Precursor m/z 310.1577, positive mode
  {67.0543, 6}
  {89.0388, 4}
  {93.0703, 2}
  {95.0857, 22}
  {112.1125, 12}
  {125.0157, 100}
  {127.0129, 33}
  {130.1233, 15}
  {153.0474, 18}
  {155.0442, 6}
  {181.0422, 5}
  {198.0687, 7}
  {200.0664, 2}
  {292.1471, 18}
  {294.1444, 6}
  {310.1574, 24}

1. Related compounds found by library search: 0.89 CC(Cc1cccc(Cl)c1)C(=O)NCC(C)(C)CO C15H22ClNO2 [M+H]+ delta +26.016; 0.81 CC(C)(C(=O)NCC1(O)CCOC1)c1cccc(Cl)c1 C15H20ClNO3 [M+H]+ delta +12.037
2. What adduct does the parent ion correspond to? [M+H]+
3. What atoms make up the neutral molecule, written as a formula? C17H24ClNO2
4. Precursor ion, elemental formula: C17H25ClNO2+
5. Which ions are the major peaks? 292.1471 C17H23ClNO+; 153.0474 C9H10Cl+; 130.1233 C7H16NO+; 125.0157 C7H6Cl+; 95.0857 C7H11+
6. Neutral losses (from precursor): H2O (water) to 292.1471
7. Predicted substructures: amide, alcohol, benzene ring, aryl chloride
8. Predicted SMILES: CC(Cc1cccc(Cl)c1)C(=O)NCC1(CCO)CCC1
9. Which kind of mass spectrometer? Bruker timsTOF Pro 2
10. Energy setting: 20/40/60 eV combined
11. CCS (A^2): 169.2
